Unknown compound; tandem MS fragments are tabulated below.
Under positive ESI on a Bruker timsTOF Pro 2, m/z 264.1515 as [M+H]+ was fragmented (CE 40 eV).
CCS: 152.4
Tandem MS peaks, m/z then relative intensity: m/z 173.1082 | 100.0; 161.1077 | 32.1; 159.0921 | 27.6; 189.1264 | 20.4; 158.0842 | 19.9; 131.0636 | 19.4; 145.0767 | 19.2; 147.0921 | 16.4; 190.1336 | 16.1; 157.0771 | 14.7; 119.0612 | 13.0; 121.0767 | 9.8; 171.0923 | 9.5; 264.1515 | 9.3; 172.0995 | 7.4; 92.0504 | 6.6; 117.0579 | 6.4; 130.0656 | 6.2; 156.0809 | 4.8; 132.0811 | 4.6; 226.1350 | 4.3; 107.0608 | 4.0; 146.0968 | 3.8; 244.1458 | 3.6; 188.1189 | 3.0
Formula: C14H18FN3O
Smiles: c1cnc2c(c1)N1CCCC1CN(C(=O)CCF)C2
